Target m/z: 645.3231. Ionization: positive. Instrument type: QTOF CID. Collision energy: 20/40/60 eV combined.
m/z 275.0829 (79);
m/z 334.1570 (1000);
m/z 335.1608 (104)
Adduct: [2M+Na]+
Formula: C15H25N3O2S
